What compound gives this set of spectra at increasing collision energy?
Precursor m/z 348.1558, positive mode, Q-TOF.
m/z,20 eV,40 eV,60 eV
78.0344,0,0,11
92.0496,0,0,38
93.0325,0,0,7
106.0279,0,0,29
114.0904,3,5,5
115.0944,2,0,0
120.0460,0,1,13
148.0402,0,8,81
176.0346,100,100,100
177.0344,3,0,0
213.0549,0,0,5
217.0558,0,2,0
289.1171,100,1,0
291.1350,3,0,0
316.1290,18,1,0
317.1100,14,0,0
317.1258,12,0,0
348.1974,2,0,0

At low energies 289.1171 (C15H17N2O4+) dominates the spectrum; 176.0346 (C9H6NO3+) does so at high energies.
adduct	[M+H]+
fragments	317.1258 C17H19NO5+; 316.1290 C16H18N3O4+; 289.1171 C15H17N2O4+; 176.0346 C9H6NO3+; 148.0402 C8H6NO2+; 120.0460 C7H6NO+; 92.0496 C6H6N+; 78.0344 C5H4N+
formula	C17H21N3O5
smiles	C1CCN(C(=O)c2ccc3c(c2)OCC(=O)N3)C1(COC)C(=O)NC
